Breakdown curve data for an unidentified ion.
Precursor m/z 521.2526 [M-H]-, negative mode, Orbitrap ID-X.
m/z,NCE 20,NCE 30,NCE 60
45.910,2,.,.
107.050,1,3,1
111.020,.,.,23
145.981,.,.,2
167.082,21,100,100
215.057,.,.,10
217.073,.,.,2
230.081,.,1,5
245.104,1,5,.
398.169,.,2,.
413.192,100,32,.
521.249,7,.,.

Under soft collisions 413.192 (C20H25N6O4-) leads; under hard collisions 167.082 (C8H11N2O2-) leads.
{"formula": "C27H34N6O5", "smiles": "COc1cc2nc(N3CCN(C(=O)OCc4ccccc4)C(C(=O)NC(C)(C)C)C3)nc(N)c2cc1OC"}
